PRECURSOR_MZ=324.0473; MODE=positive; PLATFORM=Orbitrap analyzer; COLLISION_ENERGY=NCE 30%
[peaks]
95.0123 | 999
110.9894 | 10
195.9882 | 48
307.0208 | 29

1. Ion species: [M+H]+
2. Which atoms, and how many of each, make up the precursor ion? C13H14N3O3S2+
3. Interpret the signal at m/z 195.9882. C8H6NOS2+
4. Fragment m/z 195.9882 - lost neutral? C5H8N2O2
5. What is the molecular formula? C13H13N3O3S2
6. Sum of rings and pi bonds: 9
7. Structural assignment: N(C(=S)NC(=O)c1ccco1)c1sc(C)c(C)c1C(N)=O
